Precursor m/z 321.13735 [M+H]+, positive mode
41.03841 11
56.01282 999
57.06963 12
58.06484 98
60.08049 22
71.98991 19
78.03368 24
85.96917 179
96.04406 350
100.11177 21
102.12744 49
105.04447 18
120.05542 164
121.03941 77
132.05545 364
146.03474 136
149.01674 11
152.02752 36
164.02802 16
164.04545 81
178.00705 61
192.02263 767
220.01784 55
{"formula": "C15H20N4O2S", "precursor_ion": "C15H21N4O2S+", "smiles": "CC(C)N(C(=O)CSc1nc(=O)n2ccccc2n1)C(C)C", "instrument": "Orbitrap ID-X", "collision_energy": "NCE 60"}
